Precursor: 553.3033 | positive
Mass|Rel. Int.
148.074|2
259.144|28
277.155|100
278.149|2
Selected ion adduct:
[2M+H]+
Q: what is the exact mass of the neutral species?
276.1474
Identify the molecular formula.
C15H20N2O3
Which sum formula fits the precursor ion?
C30H41N4O6+
Top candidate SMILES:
CNC(=O)c1ccc(CNC(=O)C2CC(C)(O)C2)cc1
Instrument:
Bruker timsTOF Pro 2
Which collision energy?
20 eV
Collision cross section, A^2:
232.2
